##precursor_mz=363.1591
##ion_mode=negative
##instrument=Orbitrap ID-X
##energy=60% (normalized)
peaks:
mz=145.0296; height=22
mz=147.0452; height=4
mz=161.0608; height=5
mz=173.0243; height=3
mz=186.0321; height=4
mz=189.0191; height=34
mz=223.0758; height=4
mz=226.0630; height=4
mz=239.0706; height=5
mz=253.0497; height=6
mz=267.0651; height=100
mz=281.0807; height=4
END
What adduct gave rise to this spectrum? [M-H]-. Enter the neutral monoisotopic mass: 364.1675. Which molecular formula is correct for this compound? C23H24O4. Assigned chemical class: Benzenoids > Benzene and substituted derivatives > Benzophenones. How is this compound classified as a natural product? Polyketides > Phloroglucinols. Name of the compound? Clusiacyclol A. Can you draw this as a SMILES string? CC12CCC3C1C(c1c(cc(O)c(C(=O)c4ccccc4)c1O)O2)C3(C)C. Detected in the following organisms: Clusia multiflora.
